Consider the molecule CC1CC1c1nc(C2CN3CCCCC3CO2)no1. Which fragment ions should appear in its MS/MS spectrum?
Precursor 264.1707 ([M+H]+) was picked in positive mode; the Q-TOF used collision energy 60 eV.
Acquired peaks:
165.104 <26>
140.108 <80>
138.092 <29>
112.113 <77>
110.097 <1000>
108.081 <26>
96.081 <33>
94.066 <34>
82.066 <294>
81.070 <48>
80.050 <26>
79.055 <22>
